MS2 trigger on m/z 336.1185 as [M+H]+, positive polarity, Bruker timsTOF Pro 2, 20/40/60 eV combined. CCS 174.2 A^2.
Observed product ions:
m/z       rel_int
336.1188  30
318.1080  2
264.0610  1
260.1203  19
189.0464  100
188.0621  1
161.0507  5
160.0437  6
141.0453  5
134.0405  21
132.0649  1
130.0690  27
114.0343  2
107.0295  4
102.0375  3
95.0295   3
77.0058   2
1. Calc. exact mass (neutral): 335.1104
2. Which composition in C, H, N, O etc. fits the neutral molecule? C16H18FN3O2S
3. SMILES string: CC1(C)CN(C(=O)c2ccn(-c3ccc(F)cc3)n2)CCS1=O
